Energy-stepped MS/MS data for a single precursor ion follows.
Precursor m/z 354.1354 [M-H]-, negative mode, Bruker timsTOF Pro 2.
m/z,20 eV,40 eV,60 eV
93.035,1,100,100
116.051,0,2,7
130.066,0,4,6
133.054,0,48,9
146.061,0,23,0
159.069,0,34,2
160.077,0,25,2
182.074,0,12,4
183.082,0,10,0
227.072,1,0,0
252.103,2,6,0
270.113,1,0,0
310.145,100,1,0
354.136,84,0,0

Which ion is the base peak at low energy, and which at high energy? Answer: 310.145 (C19H20NO3-) and 93.035 (C6H5O-), respectively.
{"fragments": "310.145 C19H20NO3-; 183.082 C13H11O-; 182.074 C13H10O-; 160.077 C10H10NO-; 159.069 C10H9NO-; 146.061 C9H8NO-; 133.054 C8H7NO-; 93.035 C6H5O-", "formula": "C20H21NO5", "smiles": "N1(C(=O)c2ccc(COc3ccccc3)cc2)CCOCC1CC(=O)O"}
